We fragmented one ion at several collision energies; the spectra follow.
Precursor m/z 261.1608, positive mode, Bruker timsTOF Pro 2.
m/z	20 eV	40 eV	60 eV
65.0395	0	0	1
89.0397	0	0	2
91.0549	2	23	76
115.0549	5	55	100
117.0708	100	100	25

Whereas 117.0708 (C9H9+) is the most intense fragment under gentle conditions, 115.0549 (C9H7+) prevails under harsh ones.
What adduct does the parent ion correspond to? [M+H]+. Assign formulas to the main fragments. 117.0708 C9H9+, 115.0549 C9H7+, 91.0549 C7H7+. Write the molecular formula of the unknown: C15H20N2O2. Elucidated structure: CC1OCCN(CC=Cc2ccccc2)C1C(N)=O.
